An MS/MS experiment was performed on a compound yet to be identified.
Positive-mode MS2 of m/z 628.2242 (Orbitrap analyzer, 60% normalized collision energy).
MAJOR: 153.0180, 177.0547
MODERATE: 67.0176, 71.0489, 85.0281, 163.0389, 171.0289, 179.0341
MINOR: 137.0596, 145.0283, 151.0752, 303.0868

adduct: [M+NH4]+
neutral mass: 610.1898
precursor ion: C28H38NO15+
fragments: 177.0547 C10H9O3+, 171.0289 C7H7O5+, 153.0180 C7H5O4+
formula: C28H34O15
np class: Shikimates and Phenylpropanoids > Flavonoids
groups: ketone, phenol, alcohol, methoxy, glycoside, benzene ring
smiles: COc1ccc(C2CC(=O)c3c(O)cc(OC4OC(CO)C(O)C(O)C4OC4OC(C)C(O)C(O)C4O)cc3O2)cc1O
name: Neohesperidin
